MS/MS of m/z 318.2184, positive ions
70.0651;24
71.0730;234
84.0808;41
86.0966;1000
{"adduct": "[M+H]+", "neutral_mass": "317.2103", "formula": "C18H27N3O2", "fragments": "86.0966 C5H12N+; 84.0808 C5H10N+; 71.0730 C4H9N+", "smiles": "CN(C)C(CC)C(=O)NCC1CC(=O)N(C)C1c1ccccc1", "instrument": "Bruker timsTOF Pro 2", "collision_energy": "60 eV", "ccs": "174.0"}
